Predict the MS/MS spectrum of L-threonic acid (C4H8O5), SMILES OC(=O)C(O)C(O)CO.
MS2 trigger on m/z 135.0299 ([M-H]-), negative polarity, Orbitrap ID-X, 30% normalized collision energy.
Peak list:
44.9977=3.9 "CHO2-"
59.0132=15.6 "C2H3O2-"
71.0133=4.3 "C3H3O2-"
72.9925=12.7 "C2HO3-"
75.0081=100.0 "C2H3O3-"
89.0238=5.2 "C3H5O3-"
135.0292=19.8
